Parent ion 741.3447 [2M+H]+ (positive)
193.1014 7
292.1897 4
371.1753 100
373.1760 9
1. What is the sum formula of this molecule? C16H26N4O4S
2. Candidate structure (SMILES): CC1Cc2c(C(=O)N3CCN(S(C)(=O)=O)C(C)(C)C3)n[nH]c2C(C)O1
3. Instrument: Bruker timsTOF Pro 2
4. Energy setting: 40 eV
5. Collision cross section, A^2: 266.3
